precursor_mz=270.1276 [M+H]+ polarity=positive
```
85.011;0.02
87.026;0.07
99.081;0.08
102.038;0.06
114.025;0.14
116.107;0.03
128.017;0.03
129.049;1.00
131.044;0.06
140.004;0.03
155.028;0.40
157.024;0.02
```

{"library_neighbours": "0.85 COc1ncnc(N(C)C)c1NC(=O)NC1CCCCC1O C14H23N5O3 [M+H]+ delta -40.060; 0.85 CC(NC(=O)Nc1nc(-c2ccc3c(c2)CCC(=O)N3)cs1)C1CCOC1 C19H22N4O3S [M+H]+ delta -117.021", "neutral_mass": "269.1198", "formula": "C12H19N3O2S", "fragments": "155.028 C6H7N2OS+, 140.004 C5H4N2OS+, 129.049 C5H9N2S+, 114.025 C4H6N2S+, 99.081 C6H11O+", "smiles": "CCc1csc(NC(=O)NC(C)C2CCCO2)n1", "instrument": "Bruker timsTOF Pro 2", "collision_energy": "40 eV", "ccs": "158.5"}
